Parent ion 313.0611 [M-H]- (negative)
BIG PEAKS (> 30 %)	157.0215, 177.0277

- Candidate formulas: C15H14F3O2P (+0.1 ppm), C14H10F4N2O2 (+1.7 ppm), C11H20ClFN2OS2 (-1.9 ppm), C9H19N2O6PS (-5.6 ppm), C9H16F5O4P (-7.2 ppm); 73 CHNOPSFCl formulas within 10 ppm
- Which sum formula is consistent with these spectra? C14H10F4N2O2
- Label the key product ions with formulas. 177.0277 C6H4F3N2O-, 157.0215 C6H3F2N2O-
- Anyone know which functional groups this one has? amide; benzene ring; pyridine; trifluoromethyl; aryl fluoride
- Predicted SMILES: O=C(Cc1ccc(F)cc1)Nc1cc(C(F)(F)F)c[nH]c1=O
- MS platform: Bruker timsTOF Pro 2
- CE: 40 eV
- CCS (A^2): 168.0
